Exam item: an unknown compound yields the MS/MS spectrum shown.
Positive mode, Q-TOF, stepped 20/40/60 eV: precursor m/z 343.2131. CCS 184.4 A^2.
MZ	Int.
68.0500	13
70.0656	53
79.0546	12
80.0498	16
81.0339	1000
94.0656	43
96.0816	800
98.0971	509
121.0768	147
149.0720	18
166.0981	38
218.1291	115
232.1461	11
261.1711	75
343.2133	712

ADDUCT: [M+H]+
PRECURSOR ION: C19H27N4O2+
FORMULA: C19H26N4O2
SMILES: CN1CCC(N(Cc2ccco2)C(=O)c2cc(N(C)C)ccn2)CC1
